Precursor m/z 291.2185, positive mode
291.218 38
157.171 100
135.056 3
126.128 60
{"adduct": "[M+H]+", "neutral_mass": "290.2107", "candidate_formulas": "C16H26N4O (+1.9 ppm), C13H27FN4O2 (-2.0 ppm), C13H30N4OS (-9.7 ppm); 8 CHNOPSFCl formulas within 10 ppm", "formula": "C16H26N4O", "fragments": "157.171 C9H21N2+; 135.056 C7H7N2O+; 126.128 C8H16N+", "smiles": "CCCN1CCC(N(C)C(=O)NCc2ccncc2)CC1", "instrument": "Bruker timsTOF Pro 2", "collision_energy": "20 eV", "ccs": "170.2"}
